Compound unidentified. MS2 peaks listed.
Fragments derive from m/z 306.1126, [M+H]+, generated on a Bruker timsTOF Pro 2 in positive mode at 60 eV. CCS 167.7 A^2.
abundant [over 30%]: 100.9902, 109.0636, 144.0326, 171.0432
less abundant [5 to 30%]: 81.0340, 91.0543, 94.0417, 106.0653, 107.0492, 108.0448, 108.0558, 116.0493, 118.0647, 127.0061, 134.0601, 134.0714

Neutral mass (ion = [M+H]+): 306.1126 - 1.0073 = 305.1053 Da.
Taking C14H16ClN5O from the 46 candidates at 10 ppm (+3.2 ppm error, RDBE 9).
Given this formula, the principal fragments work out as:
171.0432 C6H8ClN4+, loss of C8H9NO
134.0714 C7H8N3+, loss of C7H9ClN2O
134.0601 C8H8NO+, loss of C6H9ClN4
118.0647 C8H8N+, loss of C6H9ClN4O
108.0448 C6H6NO+, loss of C8H11ClN4
Solution: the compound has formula C14H16ClN5O and SMILES Nc1ncnc(N2CCN(c3ccc(O)cc3)CC2)c1Cl.
